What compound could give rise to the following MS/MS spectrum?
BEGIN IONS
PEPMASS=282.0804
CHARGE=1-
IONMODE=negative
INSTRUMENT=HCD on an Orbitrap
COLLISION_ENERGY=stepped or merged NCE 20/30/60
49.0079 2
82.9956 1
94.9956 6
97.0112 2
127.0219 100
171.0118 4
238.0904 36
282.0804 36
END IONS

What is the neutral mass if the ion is [M-H]-? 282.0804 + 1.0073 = 283.0877 Da.
13 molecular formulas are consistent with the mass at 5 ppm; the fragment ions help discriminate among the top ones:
C11H19F2NOS2 +0.2 ppm, 69%
C13H17NO4S -0.5 ppm, 93%
C7H18N5O3PS +3.1 ppm, 69%
m/z 238.0904 cannot arise from C11H19F2NOS2, but from C13H17NO4S it is readily C12H16NO2S-.
Best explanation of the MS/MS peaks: C13H17NO4S (-0.5 ppm, RDBE 6).
Fragment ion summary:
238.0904 C12H16NO2S-, loss of carbon dioxide (CO2)
127.0219 C6H7OS-, loss of C7H9NO3
94.9956 C5H3S-, loss of C8H13NO4
Possible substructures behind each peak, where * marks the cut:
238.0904 *C1CCCN(C(=O)c2sccc2COC)C1
127.0219 *c1sccc1COC
94.9956 *Cc1ccsc1*
Compound: OC(=O)C1CCCN(C(=O)c2sccc2COC)C1; Formula: C13H17NO4S
